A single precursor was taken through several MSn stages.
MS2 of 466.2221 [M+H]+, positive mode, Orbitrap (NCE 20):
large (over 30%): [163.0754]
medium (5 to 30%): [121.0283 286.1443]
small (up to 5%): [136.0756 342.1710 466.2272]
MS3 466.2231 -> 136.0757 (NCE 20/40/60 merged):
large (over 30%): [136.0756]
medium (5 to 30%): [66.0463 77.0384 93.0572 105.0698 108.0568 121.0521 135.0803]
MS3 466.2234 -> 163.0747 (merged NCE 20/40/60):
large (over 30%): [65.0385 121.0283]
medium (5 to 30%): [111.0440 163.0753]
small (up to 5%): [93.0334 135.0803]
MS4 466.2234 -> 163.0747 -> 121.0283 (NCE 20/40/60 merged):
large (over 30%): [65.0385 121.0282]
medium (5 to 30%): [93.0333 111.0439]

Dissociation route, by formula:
C27H32NO6+ -(C19H22O5)-> C8H10NO+
C27H32NO6+ -(C17H21NO4)-> C10H11O2+ -(C3H6)-> C7H5O2+
Empirical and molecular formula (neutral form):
C27H31NO6
SMILES:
COc1ccc(OCC(O)CN(C(=O)c2ccc(OC(C)C)cc2)c2ccc(OC)cc2)cc1
